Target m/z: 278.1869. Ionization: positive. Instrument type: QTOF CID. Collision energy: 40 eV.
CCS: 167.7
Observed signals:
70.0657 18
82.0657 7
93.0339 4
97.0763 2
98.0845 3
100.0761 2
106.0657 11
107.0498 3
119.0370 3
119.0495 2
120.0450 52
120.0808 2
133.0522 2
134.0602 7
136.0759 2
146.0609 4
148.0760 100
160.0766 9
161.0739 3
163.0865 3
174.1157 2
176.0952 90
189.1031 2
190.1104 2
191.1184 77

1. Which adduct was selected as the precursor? [M+H]+
2. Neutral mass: 277.1790
3. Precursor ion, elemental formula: C15H24N3O2+
4. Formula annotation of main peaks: 191.1184 C11H15N2O+, 176.0952 C10H12N2O+, 160.0766 C10H10NO+, 148.0760 C9H10NO+, 120.0450 C7H6NO+, 106.0657 C7H8N+, 82.0657 C5H8N+, 70.0657 C4H8N+
5. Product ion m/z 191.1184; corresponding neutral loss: C4H9NO
6. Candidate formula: C15H23N3O2
7. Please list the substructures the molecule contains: amide; phenol; tertiary amine; aniline nitrogen; benzene ring; piperazine
8. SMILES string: O=C(CCN1CCN(c2ccccc2O)CC1)N(C)C
